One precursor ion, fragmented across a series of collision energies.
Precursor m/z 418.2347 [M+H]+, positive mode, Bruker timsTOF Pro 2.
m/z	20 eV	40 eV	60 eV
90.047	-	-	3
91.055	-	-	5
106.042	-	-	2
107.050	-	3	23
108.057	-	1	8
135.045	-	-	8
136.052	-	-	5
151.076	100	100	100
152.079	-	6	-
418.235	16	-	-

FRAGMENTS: 151.076 C9H11O2+, 107.050 C7H7O+
FORMULA: C22H31N3O5
SMILES: O(C)C1(c2nc(C3CCOCC3)no2)CCN(Cc2ccc(OC)c(OC)c2)CC1
